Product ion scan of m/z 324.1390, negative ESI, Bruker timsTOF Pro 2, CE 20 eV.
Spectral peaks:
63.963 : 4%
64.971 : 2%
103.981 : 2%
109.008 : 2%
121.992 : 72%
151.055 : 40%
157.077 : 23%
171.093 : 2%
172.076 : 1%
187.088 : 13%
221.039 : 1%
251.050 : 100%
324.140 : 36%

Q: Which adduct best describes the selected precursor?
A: [M-H]-
Q: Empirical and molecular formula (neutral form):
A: C15H23N3O3S
Q: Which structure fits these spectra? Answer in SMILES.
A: CC(C)N(C)S(=O)(=O)NC(CO)Cc1c[nH]c2ccccc12
